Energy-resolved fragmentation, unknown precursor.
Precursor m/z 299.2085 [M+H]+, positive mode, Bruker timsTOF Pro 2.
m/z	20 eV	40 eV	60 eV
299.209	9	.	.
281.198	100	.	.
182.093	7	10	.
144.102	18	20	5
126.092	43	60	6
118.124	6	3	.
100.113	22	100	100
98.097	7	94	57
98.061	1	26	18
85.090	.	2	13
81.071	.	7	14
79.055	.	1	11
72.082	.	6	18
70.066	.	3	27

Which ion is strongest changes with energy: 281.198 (C14H25N4O2+) at the low end, 100.113 (C6H14N+) at the high end.
{"fragments": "281.198 C14H25N4O2+; 182.093 C8H12N3O2+; 144.102 C7H14NO2+; 126.092 C7H12NO+; 100.113 C6H14N+; 98.097 C6H12N+; 98.061 C5H8NO+; 85.090 C5H11N+", "formula": "C14H26N4O3", "name": "1-[(5-tert-butyl-1,2,4-oxadiazol-3-yl)methyl]-3-ethyl-3-(2-hydroxy-2-methylpropyl)urea", "smiles": "CCN(CC(C)(C)O)C(=O)NCc1noc(C(C)(C)C)n1"}
